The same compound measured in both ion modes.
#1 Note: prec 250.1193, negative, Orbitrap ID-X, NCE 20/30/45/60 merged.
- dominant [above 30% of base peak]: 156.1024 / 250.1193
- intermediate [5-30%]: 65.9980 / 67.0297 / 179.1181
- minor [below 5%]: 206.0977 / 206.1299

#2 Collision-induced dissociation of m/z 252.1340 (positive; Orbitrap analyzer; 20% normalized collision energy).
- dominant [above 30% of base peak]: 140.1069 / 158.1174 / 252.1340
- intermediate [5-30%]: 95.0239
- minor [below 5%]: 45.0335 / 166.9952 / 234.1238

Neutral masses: 251.1266 from 250.1193 as [M-H]-; 251.1267 from 252.1340 as [M+H]+.
Q: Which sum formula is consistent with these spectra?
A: C12H17N3O3
Q: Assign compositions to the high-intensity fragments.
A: from the [M+H]+ precursor, 234.1238 C12H16N3O2+; 158.1174 C8H16NO2+; 140.1069 C8H14NO+; 95.0239 C4H3N2O+
Q: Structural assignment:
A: C(=O)(c1cn[nH]c1)N1CCC(CCC(=O)O)CC1
